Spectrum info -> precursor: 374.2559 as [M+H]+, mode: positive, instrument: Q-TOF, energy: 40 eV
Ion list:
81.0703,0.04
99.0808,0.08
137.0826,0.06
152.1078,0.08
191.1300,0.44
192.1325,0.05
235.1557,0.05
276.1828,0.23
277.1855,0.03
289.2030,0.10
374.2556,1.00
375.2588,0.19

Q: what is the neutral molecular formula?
C20H31N5O2
How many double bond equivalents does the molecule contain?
8
What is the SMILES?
O=C1CCCN1C1CCN(c2nnc(C3CC3)n2CC2CCCCO2)CC1
